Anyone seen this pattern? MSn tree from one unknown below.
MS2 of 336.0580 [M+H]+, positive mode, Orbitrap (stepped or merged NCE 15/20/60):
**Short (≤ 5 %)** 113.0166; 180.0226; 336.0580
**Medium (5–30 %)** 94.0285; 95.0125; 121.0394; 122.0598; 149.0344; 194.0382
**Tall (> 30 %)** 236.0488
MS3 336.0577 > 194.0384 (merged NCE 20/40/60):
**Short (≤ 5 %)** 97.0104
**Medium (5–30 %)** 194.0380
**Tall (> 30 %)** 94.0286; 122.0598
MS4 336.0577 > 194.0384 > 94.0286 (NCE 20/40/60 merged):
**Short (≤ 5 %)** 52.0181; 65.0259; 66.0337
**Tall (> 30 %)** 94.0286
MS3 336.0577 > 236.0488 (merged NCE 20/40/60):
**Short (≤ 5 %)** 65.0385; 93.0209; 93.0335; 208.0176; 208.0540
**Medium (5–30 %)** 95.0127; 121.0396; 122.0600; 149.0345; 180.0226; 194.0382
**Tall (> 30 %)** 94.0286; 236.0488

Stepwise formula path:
C13H14N5O2S2+ -(C5H6N2OS)-> C8H8N3OS+
C13H14N5O2S2+ -(C3H4N2S)-> C10H10N3O2S+
formula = C13H13N5O2S2
smiles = CCn1c(SCC(=O)Nc2nccs2)nnc1-c1ccco1
